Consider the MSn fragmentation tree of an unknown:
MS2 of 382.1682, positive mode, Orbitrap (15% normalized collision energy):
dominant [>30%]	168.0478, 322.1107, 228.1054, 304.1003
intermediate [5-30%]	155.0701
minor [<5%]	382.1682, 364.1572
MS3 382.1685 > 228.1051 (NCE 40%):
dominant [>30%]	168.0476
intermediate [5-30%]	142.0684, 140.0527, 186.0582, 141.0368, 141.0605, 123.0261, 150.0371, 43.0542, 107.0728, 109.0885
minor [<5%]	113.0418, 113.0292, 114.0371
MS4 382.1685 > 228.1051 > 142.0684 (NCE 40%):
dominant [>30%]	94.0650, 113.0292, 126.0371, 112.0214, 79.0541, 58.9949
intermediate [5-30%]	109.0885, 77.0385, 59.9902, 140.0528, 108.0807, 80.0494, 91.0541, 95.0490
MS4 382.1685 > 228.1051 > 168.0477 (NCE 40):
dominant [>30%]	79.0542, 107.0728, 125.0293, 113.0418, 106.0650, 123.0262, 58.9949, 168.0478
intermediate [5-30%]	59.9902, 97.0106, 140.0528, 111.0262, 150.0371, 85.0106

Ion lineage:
C19H28NO5S+ -(C8H10O3)-> C11H18NO2S+ -(C4H6O2)-> C7H12NS+
C19H28NO5S+ -(C8H10O3)-> C11H18NO2S+ -(C3H8O)-> C8H10NOS+
Adduct: [M+H]+. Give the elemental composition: C19H27NO5S. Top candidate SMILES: CCc1c(C)sc(NC(=O)C2CCCCC2C(=O)O)c1C(=O)OC(C)C.
